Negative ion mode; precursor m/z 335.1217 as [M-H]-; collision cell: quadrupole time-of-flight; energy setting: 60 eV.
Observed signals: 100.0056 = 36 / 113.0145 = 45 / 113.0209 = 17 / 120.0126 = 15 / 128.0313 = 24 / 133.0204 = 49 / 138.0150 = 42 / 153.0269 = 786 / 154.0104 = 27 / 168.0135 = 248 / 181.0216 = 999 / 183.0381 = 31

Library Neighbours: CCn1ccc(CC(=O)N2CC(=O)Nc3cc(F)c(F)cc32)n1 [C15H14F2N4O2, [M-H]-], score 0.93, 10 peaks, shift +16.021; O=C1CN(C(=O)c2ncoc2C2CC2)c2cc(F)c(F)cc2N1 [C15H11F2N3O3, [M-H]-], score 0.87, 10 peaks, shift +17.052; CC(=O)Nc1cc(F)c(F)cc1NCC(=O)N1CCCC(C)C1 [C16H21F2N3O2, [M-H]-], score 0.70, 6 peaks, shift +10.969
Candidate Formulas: C9H20ClF3N6O2 (+0.4 ppm), C17H18F2N2O3 (+1.3 ppm), C22H21ClO (+2.6 ppm), C16H26Cl2O3 (+9.2 ppm), C9H19F3N4O6 (+9.8 ppm); 63 CHNOPSFCl formulas within 10 ppm
Formula: C17H18F2N2O3
Precursor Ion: C17H17F2N2O3-
Fragments: 183.0381 C8H5F2N2O-, 181.0216 C8H3F2N2O-, 168.0135 C7H2F2N2O-, 153.0269 C7H3F2N2-, 138.0150 C7H2F2N-, 133.0204 C7H2FN2-
Smiles: O=C1CN(C(=O)C2CC2C2CCOCC2)c2cc(F)c(F)cc2N1
